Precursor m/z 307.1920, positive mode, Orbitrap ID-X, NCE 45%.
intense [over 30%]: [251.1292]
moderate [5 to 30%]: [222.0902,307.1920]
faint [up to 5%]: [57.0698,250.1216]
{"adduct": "[M+H]+", "formula": "C19H22N4", "smiles": "CCCc1cc(NC(C)CC)n2c(nc3ccccc32)c1C#N"}
